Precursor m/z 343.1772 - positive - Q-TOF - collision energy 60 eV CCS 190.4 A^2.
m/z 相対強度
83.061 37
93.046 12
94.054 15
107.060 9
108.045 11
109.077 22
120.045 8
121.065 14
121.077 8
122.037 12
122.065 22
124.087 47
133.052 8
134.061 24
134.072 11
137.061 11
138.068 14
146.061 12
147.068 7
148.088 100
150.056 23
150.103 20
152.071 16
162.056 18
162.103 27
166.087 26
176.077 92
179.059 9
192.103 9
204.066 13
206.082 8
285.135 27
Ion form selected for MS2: [M+H]+. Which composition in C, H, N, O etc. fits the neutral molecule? C18H22N4O3. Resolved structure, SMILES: COc1cc(OC)cc(N2CCC(N(C)c3ccnc(C)n3)C2=O)c1. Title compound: 1-(3,5-dimethoxyphenyl)-3-[methyl(2-methylpyrimidin-4-yl)amino]pyrrolidin-2-one.
